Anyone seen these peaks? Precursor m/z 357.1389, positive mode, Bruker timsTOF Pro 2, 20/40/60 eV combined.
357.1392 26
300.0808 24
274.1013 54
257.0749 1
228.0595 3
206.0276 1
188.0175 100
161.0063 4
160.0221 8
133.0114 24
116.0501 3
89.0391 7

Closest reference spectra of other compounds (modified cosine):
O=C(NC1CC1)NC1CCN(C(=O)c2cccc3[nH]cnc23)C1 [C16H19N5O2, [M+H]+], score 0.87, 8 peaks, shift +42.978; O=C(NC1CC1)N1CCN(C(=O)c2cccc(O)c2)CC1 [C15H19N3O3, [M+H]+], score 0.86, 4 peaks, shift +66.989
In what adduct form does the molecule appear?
[M+H]+
Molecular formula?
C18H20N4O2S
Elemental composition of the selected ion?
C18H21N4O2S+
Key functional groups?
amide, urea, benzene ring, pyrrolidine, thiazole
Connectivity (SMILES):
O=C(NC1CC1)NC1CCN(C(=O)c2ncsc2-c2ccccc2)C1
